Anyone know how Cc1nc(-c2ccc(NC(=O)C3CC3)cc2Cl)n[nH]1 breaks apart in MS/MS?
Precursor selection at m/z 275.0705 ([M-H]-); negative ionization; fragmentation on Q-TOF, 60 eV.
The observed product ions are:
90.0346  0.07 C6H4N-, 102.0338  0.21, 115.0298  1.00, 129.0216  0.52, 143.0254  0.08, 155.0243  0.16, 156.0190  0.02, 169.0522  0.25 C9H5N4-, 170.0644  0.10, 183.0312  0.14 C9H3N4O-, 183.0545  0.12, 191.0032  0.31
Collision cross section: 180.2
